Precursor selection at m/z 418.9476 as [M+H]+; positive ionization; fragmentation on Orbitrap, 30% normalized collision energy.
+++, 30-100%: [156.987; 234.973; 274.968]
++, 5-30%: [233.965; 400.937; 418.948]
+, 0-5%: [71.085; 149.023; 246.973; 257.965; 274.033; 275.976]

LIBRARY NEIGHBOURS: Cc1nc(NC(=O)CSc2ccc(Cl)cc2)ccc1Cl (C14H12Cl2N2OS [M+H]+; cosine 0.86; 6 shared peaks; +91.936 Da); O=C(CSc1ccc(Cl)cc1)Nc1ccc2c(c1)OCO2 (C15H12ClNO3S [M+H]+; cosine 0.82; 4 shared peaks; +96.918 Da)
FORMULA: C14H12ClIN2OS
PRECURSOR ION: C14H13ClIN2OS+
RDBE: 9
SMILES: Cc1cc(I)cnc1NC(=O)CSc1ccc(Cl)cc1
